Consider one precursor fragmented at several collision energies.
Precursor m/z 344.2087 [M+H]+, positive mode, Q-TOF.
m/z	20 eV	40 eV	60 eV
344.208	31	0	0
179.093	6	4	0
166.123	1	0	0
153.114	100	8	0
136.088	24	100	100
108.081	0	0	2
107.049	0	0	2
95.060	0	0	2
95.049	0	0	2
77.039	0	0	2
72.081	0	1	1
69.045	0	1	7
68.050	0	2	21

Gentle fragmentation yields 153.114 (C7H13N4+) as the main ion, while stronger fragmentation makes 136.088 (C7H10N3+) the main ion.
{"formula": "C18H25N5O2", "smiles": "Cc1nc2n(n1)CCCC2NC(=O)NC(C)C(C)Oc1ccccc1"}
